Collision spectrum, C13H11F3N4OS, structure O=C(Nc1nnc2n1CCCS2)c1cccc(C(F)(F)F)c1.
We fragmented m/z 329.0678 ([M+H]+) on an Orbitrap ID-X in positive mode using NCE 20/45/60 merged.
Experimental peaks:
m/z	rel. int.
145.0252	0.133
158.0379	0.046
163.0358	0.029
173.0205	0.797
311.0572	0.038
329.0677	1.000
